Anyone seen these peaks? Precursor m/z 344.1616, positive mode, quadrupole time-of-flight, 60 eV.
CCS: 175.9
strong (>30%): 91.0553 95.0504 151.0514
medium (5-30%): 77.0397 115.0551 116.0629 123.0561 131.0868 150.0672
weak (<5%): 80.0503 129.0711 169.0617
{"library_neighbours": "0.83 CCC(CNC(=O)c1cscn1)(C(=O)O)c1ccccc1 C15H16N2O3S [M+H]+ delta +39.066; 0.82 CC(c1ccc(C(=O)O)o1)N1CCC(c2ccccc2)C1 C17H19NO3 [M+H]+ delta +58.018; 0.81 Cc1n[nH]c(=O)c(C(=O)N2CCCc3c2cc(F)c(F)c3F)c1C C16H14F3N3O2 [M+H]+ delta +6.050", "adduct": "[M+H]+", "formula": "C18H21N3O4", "precursor_ion": "C18H22N3O4+", "fragments": "151.0514 C7H7N2O2+, 131.0868 C10H11+, 123.0561 C6H7N2O+, 116.0629 C9H8+, 91.0553 C7H7+", "diagnostic_ions": "77.0397 = phenyl", "smiles": "c1(C)c(C)n[nH]c(=O)c1C(=O)NCC(CC)(C(=O)O)c1ccccc1"}
